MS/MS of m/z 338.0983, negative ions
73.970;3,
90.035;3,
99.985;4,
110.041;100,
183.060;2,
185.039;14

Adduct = [M-H]-
Formula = C15H18FN3O3S
Fragments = 185.039 C7H9N2O2S-; 110.041 C6H5FN-; 99.985 C3H2NOS-; 90.035 C6H4N-
Rdbe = 8
Smiles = CC(C)Cc1noc(CS(=O)CC(=O)Nc2cccc(F)c2)n1
Instrument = Bruker timsTOF Pro 2
Collision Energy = 40 eV
Ccs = 181.6
